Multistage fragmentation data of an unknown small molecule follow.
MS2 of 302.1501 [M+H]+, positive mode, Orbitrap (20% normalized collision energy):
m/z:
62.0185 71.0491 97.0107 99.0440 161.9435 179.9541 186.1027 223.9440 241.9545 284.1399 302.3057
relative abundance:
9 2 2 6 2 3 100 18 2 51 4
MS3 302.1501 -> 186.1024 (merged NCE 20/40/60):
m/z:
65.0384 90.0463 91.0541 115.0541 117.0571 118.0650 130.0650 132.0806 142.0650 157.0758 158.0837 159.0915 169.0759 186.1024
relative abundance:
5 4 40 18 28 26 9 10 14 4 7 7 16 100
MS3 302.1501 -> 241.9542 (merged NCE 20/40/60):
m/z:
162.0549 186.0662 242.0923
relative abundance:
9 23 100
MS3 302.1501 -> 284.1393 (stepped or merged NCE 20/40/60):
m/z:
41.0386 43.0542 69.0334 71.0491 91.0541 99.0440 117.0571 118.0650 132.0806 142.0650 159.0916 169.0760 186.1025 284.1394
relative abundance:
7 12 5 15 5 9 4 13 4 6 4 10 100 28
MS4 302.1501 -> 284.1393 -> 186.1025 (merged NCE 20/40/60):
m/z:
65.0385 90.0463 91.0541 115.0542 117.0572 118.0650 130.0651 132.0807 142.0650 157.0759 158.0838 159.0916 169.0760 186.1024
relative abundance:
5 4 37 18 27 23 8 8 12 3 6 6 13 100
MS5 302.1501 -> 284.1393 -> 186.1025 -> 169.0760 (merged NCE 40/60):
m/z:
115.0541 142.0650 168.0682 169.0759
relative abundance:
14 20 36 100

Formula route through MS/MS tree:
C16H20N3O3+ -(C5H8O3)-> C11H12N3+
C16H20N3O3+ -(H2O)-> C16H18N3O2+ -(C5H6O2)-> C11H12N3+ -(H3N)-> C11H9N2+
Suggest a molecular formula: C16H19N3O3
Identify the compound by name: N-{2-hydroxy-2-[4-(1H-pyrazol-1-yl)phenyl]ethyl}oxolane-3-carboxamide
Any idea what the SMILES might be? O=C(NCC(O)c1ccc(-n2cccn2)cc1)C1CCOC1
